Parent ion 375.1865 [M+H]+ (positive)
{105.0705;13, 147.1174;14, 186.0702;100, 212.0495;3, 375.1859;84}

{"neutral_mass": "374.1776", "formula": "C19H26N4O2S", "fragments": "186.0702 C7H12N3OS+; 147.1174 C11H15+; 105.0705 C8H9+", "groups": "urea; benzene ring", "smiles": "CC(C)Cc1ccccc1CNC(=O)Nc1nnc(C2CCOCC2)s1", "name": "1-{[2-(2-methylpropyl)phenyl]methyl}-3-[5-(oxan-4-yl)-1,3,4-thiadiazol-2-yl]urea", "instrument": "Bruker timsTOF Pro 2", "collision_energy": "20 eV", "ccs": "195.2"}
